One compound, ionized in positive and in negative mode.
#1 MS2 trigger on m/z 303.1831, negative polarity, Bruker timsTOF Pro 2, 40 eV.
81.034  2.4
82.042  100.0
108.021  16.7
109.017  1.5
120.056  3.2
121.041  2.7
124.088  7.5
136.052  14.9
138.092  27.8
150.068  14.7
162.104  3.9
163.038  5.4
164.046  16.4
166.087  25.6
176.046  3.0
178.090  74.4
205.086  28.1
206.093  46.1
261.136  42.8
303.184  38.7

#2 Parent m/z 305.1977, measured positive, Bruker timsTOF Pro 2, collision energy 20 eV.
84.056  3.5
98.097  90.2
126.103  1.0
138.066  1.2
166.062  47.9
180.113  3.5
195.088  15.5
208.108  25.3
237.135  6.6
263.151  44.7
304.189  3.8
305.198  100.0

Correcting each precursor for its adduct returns 304.1904 from 303.1831 as [M-H]-, 304.1904 from 305.1977 as [M+H]+.
Formula: C16H24N4O2
Fragments: from the [M+H]+ precursor, 263.151 C13H19N4O2+; 208.108 C10H14N3O2+; 195.088 C8H11N4O2+; 166.062 C7H8N3O2+; 98.097 C6H12N+
Smiles: C1CCCC1N1CC(C(=O)Nc2ccnn2C(C)C)CC1=O
